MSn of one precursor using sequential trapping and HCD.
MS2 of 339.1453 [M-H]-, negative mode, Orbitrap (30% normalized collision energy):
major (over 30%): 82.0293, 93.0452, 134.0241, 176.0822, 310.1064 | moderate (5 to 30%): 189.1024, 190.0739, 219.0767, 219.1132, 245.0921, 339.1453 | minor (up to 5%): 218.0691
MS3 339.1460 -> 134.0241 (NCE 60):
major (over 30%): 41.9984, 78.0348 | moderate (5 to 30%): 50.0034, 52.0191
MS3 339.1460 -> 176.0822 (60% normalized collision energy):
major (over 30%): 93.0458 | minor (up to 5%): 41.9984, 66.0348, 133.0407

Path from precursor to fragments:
C18H19N4O3- -(C11H15N3O)-> C7H4NO2-
C18H19N4O3- -(C9H9NO2)-> C9H10N3O-
{"formula": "C18H20N4O3", "smiles": "CCOc1ccc(NC(=O)N2CCN(c3cccnc3)C(=O)C2)cc1"}
